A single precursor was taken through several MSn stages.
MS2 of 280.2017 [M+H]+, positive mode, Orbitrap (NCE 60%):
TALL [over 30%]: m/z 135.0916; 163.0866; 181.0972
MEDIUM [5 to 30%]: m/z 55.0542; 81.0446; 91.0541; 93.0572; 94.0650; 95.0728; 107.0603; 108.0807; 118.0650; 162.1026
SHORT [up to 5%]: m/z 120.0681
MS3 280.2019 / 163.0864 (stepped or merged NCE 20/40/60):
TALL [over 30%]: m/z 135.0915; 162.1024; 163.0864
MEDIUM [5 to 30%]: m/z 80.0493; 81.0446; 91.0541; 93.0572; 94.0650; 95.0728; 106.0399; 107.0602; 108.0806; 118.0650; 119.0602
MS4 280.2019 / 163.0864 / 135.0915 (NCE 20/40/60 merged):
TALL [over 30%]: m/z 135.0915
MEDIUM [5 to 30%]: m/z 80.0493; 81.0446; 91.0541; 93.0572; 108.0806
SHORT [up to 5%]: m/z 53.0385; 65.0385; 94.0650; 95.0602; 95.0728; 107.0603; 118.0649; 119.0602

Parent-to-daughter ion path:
C15H26N3O2+, minus C6H15NO gives C9H11N2O+, minus CO gives C8H11N2+
{"formula": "C15H25N3O2", "smiles": "CCC(C)C(CO)NC(=O)c1n[nH]c2c1CCCCC2"}
